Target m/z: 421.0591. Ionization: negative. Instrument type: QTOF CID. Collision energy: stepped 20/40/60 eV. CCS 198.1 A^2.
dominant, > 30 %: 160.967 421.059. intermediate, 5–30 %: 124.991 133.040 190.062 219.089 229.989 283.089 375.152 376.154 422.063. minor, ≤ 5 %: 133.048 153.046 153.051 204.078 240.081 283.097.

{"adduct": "[M-H]-", "neutral_mass": "422.0661", "precursor_ion": "C17H15Cl2N6O3-", "fragments": "190.062 C9H8N3O2-, 160.967 C5H3Cl2N2-, 124.991 C5H2ClN2-", "formula": "C17H16Cl2N6O3", "rdbe": "12", "groups": "amide; aniline nitrogen; pyridine; pyrimidine; aryl chloride", "smiles": "Cn1c(=O)c2ccc(C(=O)NCCNc3ncc(Cl)cc3Cl)nc2n(C)c1=O"}
